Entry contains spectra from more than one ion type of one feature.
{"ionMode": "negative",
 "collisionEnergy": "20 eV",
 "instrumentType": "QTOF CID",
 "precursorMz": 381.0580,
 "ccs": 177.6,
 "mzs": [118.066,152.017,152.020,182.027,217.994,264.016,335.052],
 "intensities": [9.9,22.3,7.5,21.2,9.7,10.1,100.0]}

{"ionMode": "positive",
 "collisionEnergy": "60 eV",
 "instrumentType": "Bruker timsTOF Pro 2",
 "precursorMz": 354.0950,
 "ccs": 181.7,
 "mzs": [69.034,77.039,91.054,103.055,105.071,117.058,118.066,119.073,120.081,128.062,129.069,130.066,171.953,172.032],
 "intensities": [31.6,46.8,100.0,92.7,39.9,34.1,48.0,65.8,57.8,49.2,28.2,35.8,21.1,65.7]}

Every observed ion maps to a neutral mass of 336.0598 from 381.0580 as [M+HCOO]-; 336.0612 from 354.0950 as [M+NH4]+.
formula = C15H16N2O3S2
fragments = from the [M+NH4]+ precursor, 120.081 C8H10N+; 119.073 C8H9N+; 118.066 C8H8N+; 103.055 C8H7+; 91.054 C7H7+
smiles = CC(=O)NCc1ccc(S(=O)(=O)N2CCc3ccccc32)s1
